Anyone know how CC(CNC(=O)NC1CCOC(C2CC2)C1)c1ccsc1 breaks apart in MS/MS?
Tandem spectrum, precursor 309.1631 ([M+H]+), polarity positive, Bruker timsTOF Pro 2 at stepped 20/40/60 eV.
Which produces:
+++ (30-100%): 309.1639 [C16H25N2O2S+] 185.0749 [C8H13N2OS+] 107.0863 [C8H11+] 91.0550 [C7H7+] 79.0551 [C6H7+] 74.0610 [C3H8NO+]
++ (5-30%): 81.0707 [C6H9+] 77.0394 [C6H5+]
